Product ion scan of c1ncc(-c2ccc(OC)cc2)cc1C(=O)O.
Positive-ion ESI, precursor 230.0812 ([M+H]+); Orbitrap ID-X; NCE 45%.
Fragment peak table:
- intense: 187.063 [C11H9NO2+] 215.058 [C12H9NO3+]
- moderate: 230.081 [C13H12NO3+] 143.073 [C10H9N+] 171.068 [C11H9NO+] 202.086 [C12H12NO2+]
